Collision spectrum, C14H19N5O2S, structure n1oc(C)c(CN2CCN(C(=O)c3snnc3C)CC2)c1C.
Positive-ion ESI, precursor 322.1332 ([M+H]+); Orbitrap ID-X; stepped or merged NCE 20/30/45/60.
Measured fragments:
68.049 52
70.065 7
85.076 5
110.060 48
120.056 5
147.067 31
148.074 16
159.067 5
185.074 8
187.098 20
202.109 6
322.133 100
